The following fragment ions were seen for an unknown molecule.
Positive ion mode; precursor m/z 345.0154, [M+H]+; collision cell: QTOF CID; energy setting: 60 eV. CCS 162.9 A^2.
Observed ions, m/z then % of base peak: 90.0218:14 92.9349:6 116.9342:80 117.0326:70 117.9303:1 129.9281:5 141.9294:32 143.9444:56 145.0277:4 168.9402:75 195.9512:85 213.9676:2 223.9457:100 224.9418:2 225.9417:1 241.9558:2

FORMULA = C12H11BrF2N4O
GROUPS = amide, pyrazole, pyrimidine, aryl bromide
SMILES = O=C(c1cc2ncc(Br)cn2n1)N(CC(F)F)C1CC1
NAME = 6-bromo-N-cyclopropyl-N-(2,2-difluoroethyl)pyrazolo[1,5-a]pyrimidine-2-carboxamide
